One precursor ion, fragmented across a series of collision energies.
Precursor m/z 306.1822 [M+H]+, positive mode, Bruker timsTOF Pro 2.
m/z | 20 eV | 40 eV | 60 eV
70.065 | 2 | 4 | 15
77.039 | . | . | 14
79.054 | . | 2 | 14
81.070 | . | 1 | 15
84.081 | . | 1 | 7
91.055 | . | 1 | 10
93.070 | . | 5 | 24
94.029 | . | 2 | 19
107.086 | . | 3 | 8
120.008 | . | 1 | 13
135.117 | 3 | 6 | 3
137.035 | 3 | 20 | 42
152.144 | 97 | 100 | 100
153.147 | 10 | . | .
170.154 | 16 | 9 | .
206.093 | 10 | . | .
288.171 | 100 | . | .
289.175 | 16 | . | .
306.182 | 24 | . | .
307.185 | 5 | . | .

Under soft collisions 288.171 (C16H22N3O2+) leads; under hard collisions 152.144 (C10H18N+) leads.
{"formula": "C16H23N3O3", "smiles": "NC(=O)c1c[nH]c(C(=O)N2CCCC2C2CCCCC2O)c1", "name": "5-[2-(2-hydroxycyclohexyl)pyrrolidine-1-carbonyl]-1H-pyrrole-3-carboxamide"}
